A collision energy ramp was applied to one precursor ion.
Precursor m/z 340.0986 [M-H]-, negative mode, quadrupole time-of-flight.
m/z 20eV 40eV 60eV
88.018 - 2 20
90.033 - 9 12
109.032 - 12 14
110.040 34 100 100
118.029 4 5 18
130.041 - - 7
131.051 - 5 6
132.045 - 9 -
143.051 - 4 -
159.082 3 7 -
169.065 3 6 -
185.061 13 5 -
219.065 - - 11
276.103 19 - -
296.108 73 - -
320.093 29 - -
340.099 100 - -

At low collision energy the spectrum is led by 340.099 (C19H15FNO4-); at high energy, 110.040 (C6H5FN-) takes over.
FRAGMENTS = 320.093 C19H14NO4-, 296.108 C18H15FNO2-, 276.103 C18H14NO2-, 185.061 C12H9O2-, 118.029 C7H4NO-, 110.040 C6H5FN-, 90.033 C6H4N-, 88.018 C6H2N-
FORMULA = C19H16FNO4
SMILES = O1CCC2(CC2C(=O)Nc2cc(C(=O)O)ccc2F)c2ccccc21
